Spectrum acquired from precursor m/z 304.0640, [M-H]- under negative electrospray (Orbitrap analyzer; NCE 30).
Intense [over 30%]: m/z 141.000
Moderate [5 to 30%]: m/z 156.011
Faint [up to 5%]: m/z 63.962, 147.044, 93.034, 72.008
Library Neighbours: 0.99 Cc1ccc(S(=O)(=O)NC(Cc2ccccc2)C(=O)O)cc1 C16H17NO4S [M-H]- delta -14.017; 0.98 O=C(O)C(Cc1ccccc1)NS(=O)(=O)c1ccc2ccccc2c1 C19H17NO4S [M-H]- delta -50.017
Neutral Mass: 305.0722
Formula: C15H15NO4S
Precursor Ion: C15H14NO4S-
Smiles: O=C(O)C(Cc1ccccc1)NS(=O)(=O)c1ccccc1
